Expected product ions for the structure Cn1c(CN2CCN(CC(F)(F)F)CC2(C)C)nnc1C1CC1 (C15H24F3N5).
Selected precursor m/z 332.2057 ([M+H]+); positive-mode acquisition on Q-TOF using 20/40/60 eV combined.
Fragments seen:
- up to 5%: 98.097 [C6H12N+], 110.022 [C3H3F3N+], 124.087 [C6H10N3+], 126.053 [C4H7F3N+], 153.065 [C5H8F3N2+], 178.084 [C8H11F3N+], 194.103 [C8H13F3N2+]
- 5 to 30%: 84.081 [C5H10N+], 166.082, 180.100 [C8H13F3N+]
- over 30%: 209.126 [C9H16F3N2+], 332.206 [C15H25F3N5+]
CCS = 180.1
